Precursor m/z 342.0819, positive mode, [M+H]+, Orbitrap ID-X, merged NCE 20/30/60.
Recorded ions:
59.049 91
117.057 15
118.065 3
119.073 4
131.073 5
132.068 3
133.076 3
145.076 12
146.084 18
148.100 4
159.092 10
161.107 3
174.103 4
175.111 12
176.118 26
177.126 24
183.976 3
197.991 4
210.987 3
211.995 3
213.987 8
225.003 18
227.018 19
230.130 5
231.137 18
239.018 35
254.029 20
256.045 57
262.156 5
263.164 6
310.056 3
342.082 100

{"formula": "C14H20BrN3O2", "smiles": "COC(C)C(=O)N1CCc2c(Br)cnc(N(C)C)c2C1"}
